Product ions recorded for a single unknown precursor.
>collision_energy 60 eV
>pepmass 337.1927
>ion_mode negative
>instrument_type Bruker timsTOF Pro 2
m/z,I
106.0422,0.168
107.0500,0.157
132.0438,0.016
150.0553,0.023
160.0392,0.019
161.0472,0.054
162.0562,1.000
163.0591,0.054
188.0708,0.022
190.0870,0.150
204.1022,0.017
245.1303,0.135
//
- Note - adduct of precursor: [M-H]-
- Precursor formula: C21H25N2O2-
- Major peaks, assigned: 245.1303 C14H17N2O2-, 190.0870 C11H12NO2-, 162.0562 C9H8NO2-, 107.0500 C7H7O-, 106.0422 C7H6O-
- m/z 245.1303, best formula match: C14H17N2O2-
- Candidate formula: C21H26N2O2
- Report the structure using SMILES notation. Cc1ccc(C(=O)NCC2CCN(Cc3ccccc3)CC2)cc1O
